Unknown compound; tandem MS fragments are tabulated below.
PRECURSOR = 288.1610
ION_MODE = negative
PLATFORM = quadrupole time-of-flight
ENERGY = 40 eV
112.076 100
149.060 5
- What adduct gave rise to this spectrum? [M-H]-
- Proposed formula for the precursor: C17H22NO3-
- The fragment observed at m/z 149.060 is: C9H9O2-
- Fragment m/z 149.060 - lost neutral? C8H13NO
- Formula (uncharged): C17H23NO3
- Structural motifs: carboxylic acid; amide; benzene ring
- What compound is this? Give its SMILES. CC(NC(=O)C1CCCC1)C(Cc1ccccc1)C(=O)O
